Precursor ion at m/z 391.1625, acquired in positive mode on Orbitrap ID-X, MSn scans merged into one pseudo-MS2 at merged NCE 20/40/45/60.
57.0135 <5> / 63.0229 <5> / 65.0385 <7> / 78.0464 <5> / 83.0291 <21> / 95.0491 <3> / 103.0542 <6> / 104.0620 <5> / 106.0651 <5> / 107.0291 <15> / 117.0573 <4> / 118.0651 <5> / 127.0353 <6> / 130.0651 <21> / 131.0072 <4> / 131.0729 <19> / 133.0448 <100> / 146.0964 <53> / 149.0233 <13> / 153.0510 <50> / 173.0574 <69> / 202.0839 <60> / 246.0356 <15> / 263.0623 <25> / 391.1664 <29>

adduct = [M+H]+
formula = C21H21F3N2O2
fragments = 263.0623 C13H9F2N2O2+; 202.0839 C10H11F3N+; 173.0574 C9H8F3+; 153.0510 C9H7F2+; 146.0964 C10H12N+; 133.0448 C9H6F+; 131.0729 C9H9N+; 130.0651 C9H8N+
class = Organoheterocyclic compounds > Benzoxazines
groups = tertiary amine, carbamate, benzene ring, piperidine, trifluoromethyl
smiles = C1CC2(CCN1CCc1ccc(C(F)(F)F)cc1)OC(=O)Nc1ccccc12
